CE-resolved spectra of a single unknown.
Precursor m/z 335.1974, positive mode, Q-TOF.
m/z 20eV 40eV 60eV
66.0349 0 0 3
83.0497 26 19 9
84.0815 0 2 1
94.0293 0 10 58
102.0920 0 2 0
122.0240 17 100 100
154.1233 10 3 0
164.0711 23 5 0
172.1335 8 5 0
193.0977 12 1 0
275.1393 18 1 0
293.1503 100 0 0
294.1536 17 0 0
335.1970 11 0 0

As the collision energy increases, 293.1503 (C15H21N2O4+) gives way to 122.0240 (C6H4NO2+) as the dominant ion.
ADDUCT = [M+H]+
FRAGMENTS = 293.1503 C15H21N2O4+; 275.1393 C15H19N2O3+; 193.0977 C10H13N2O2+; 164.0711 C9H10NO2+; 122.0240 C6H4NO2+; 94.0293 C5H4NO+; 83.0497 C5H7O+
FORMULA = C18H26N2O4
SMILES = CCC1CN(C(=O)c2cccnc2OC(C)C)CC2(CCOC2)O1
